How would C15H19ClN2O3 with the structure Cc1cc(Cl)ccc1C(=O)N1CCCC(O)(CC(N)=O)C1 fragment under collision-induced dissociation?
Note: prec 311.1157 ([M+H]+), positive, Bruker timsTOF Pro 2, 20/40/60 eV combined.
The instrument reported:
82.0665 4
125.0163 36
141.1035 11
153.0110 100
248.0838 3
276.0781 13
293.1059 5
311.1158 12
CCS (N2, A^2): 169.2
